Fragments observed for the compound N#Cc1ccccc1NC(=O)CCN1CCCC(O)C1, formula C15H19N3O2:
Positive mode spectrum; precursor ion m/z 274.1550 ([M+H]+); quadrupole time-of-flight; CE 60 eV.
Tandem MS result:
114.0920 (100, C6H12NO+), 84.0811 (32, C5H10N+), 96.0812 (30, C6H10N+), 86.0605 (13, C4H8NO+), 117.0452 (10, C7H5N2+), 71.0492 (7, C4H7O+), 102.0338 (5, C7H4N+), 90.0340 (5, C6H4N+), 145.0398 (4, C8H5N2O+), 67.0548 (3, C5H7+), 80.0497 (3, C5H6N+), 81.0570 (3, C5H7N+)
Collision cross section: 160.5
